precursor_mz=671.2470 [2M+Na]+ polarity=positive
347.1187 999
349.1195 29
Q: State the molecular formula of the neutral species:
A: C16H18F2N2O3
Q: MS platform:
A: Bruker timsTOF Pro 2
Q: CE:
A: 40 eV
Q: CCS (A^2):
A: 242.4
